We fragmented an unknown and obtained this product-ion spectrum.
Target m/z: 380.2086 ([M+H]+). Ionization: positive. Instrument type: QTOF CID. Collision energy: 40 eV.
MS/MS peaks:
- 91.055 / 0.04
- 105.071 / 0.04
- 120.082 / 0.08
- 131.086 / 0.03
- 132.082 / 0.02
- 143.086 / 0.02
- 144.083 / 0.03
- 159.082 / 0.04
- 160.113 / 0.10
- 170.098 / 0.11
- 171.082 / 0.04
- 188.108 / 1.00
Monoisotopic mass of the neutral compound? 379.2008. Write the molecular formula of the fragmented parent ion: C21H26N5O2+. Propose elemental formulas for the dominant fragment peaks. 188.108 C12H14NO+, 170.098 C12H12N+, 160.113 C11H14N+. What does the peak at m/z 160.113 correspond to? C11H14N+. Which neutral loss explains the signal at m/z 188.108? C9H12N4O. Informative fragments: 91.055 = benzyl/tropylium. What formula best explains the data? C21H25N5O2. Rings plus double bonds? 12. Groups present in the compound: lactam; secondary amine; benzene ring; pyrazole. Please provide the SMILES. Cc1c(-c2cc(CNC(CN3CCCC3=O)c3ccccc3)on2)cnn1C.
